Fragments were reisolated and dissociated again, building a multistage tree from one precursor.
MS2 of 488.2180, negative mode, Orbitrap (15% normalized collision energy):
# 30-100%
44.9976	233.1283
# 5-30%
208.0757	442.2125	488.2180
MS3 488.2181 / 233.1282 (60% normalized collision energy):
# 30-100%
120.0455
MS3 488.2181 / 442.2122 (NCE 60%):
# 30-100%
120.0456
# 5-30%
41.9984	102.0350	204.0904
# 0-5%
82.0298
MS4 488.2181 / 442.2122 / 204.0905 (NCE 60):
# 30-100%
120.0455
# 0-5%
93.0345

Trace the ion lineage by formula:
C28H30N3O5-, minus C15H13NO3 gives C13H17N2O2-
C28H30N3O5-, minus CH2O2 gives C27H28N3O3-, minus C16H16NO gives C11H12N2O2-
adduct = [M+HCOO]-
formula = C27H29N3O3
smiles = CCOc1ccc(N2CC(CNC(=O)NC(c3ccccc3)c3ccccc3)CC2=O)cc1
